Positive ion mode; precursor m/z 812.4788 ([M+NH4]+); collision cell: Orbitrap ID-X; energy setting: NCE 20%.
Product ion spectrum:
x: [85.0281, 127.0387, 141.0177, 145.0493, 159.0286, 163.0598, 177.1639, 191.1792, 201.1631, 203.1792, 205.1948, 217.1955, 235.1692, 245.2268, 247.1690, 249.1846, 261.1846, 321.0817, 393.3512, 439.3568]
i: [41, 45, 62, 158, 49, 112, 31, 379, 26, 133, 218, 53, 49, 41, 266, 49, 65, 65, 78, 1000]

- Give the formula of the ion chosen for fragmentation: C42H70NO14+
- Determine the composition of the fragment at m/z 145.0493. C6H9O4+
- Interpret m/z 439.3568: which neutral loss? C12H23NO12
- Molecular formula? C42H66O14
- What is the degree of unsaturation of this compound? 10
- Substructures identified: carboxylic acid; alcohol; glycoside
- Compound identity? Zingibroside R1
- SMILES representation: CC1(C)CCC2(C(=O)O)CCC3(C)C(=CCC4C5(C)CCC(OC6OC(C(=O)O)C(O)C(O)C6OC6OC(CO)C(O)C(O)C6O)C(C)(C)C5CCC43C)C2C1
- From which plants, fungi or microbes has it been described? Hedera taurica, Panax japonicus
